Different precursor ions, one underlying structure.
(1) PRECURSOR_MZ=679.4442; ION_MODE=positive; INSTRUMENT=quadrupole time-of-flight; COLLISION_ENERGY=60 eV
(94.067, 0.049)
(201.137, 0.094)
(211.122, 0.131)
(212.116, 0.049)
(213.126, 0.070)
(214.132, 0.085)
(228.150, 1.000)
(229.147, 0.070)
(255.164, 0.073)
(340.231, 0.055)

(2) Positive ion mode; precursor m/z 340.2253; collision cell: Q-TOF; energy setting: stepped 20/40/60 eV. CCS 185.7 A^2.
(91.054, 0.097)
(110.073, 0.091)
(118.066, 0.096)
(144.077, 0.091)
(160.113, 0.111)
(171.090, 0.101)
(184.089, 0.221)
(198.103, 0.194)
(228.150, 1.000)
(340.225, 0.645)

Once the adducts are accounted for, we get 339.2185 from 679.4442 as [2M+H]+; 339.2180 from 340.2253 as [M+H]+.
Give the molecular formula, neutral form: C18H25N7. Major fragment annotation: from the [M+H]+ precursor, 228.150 C14H18N3+; 198.103 C12H12N3+; 184.089 C11H10N3+; 110.073 C5H8N3+; 91.054 C7H7+. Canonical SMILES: CCCc1c(NCc2nnnn2C(C)C)cnn1-c1ccccc1C.
